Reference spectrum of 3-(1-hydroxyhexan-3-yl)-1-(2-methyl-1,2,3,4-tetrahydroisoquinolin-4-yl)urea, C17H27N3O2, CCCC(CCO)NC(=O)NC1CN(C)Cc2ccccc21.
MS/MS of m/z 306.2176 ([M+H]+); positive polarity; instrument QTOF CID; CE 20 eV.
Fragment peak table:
• m/z: 118.123 | height: 14 | label: C6H16NO+
• m/z: 144.081 | height: 5 | label: C10H10N+
• m/z: 146.097 | height: 100 | label: C10H12N+
• m/z: 163.123 | height: 55 | label: C10H15N2+
• m/z: 189.103 | height: 33 | label: C11H13N2O+
• m/z: 306.218 | height: 22 | label: C17H28N3O2+
Collision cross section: 173.3
